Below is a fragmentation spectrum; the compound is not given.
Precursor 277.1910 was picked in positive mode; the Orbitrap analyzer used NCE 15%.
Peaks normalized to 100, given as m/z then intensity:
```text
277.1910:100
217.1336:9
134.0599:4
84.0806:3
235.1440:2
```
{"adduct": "[M+H]+", "formula": "C16H24N2O2", "smiles": "CC(C)OC1CCN(C(=O)CCc2cccnc2)CC1"}
